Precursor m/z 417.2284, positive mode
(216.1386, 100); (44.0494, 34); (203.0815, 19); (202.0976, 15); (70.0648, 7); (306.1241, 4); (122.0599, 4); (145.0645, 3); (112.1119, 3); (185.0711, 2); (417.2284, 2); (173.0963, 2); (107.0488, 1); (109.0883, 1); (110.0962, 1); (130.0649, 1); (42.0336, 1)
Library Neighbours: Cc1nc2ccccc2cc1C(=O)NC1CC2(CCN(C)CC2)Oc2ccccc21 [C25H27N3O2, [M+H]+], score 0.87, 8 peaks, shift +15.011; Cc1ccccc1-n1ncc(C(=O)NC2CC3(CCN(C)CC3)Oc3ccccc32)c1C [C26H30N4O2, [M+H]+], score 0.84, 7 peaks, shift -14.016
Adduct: [M+H]+
Formula: C25H28N4O2
Fragments: 306.1241 C18H16N3O2+, 216.1386 C14H18NO+, 202.0976 C11H12N3O+, 70.0648 C4H8N+, 44.0494 C2H6N+
Smiles: Cc1[nH]c(-c2ccccc2)nc1C(=O)NC1CC2(CCN(C)CC2)Oc2ccccc21
Instrument: Orbitrap ID-X
Collision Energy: NCE 20/30/60 merged
